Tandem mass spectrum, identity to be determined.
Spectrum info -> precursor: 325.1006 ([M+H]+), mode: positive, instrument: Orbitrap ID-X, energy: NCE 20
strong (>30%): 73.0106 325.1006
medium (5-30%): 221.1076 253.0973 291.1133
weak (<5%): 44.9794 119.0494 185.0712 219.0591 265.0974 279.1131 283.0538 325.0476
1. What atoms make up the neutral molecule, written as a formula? C18H16N2O2S
2. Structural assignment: O=C(Cn1c(=O)n(CC2CS2)c2ccccc21)c1ccccc1
3. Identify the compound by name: 1-(2-oxo-2-phenylethyl)-3-(2-thiiranylmethyl)-1,3-dihydro-2H-benzimidazol-2-one
